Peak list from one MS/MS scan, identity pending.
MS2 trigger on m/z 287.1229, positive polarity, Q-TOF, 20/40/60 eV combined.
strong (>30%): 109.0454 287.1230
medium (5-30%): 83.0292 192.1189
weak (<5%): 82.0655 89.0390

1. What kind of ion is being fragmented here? [M+H]+
2. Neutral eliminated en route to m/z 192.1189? CH5NO2S
3. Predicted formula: C13H19FN2O2S
4. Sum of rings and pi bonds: 5
5. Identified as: N-{1-[(2-fluorophenyl)methyl]piperidin-4-yl}methanesulfonamide
6. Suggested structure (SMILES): CS(=O)(=O)NC1CCN(Cc2ccccc2F)CC1
